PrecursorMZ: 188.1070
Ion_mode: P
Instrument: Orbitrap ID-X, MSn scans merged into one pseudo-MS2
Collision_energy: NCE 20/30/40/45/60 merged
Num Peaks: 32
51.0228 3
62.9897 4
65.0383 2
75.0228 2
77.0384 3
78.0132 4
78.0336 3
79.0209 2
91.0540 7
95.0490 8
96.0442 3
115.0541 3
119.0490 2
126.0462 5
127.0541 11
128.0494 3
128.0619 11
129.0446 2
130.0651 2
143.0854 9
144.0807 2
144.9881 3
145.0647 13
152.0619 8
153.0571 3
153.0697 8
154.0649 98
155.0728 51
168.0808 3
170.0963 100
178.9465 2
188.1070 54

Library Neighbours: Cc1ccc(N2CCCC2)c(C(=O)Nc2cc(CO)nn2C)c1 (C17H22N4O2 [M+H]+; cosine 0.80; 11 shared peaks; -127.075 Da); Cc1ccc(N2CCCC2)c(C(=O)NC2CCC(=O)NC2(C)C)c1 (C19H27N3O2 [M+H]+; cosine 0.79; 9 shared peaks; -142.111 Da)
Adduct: [M+H-H2O]+
Candidate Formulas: C12H15NO2 (0.0 ppm), C5H15N7S (-3.3 ppm), C7H16ClN5 (+4.2 ppm)
Formula: C12H15NO2
Diagnostic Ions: 77.0384 = phenyl
Groups: carboxylic acid; aniline nitrogen; benzene ring; pyrrolidine
Smiles: c1cc(N2CCCC2)c(C(=O)O)cc1C
